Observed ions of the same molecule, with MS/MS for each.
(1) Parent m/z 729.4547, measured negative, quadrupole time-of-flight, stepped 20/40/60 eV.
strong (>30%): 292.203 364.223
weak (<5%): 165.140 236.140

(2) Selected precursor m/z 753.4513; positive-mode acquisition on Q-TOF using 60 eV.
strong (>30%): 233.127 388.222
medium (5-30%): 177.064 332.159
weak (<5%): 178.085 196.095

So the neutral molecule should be 365.2310 from 729.4547 as [2M-H]-, 365.2310 from 753.4513 as [2M+Na]+.
Question: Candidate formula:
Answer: C19H31N3O4
Question: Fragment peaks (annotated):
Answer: from the [2M-H]- precursor, 364.223 C19H30N3O4-, 292.203 C16H26N3O2-, 165.140 C10H17N2-
Question: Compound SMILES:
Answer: CC(C)c1cc(C(=O)N(CCC(=O)O)C2CCOCC2)nn1C(C)(C)C
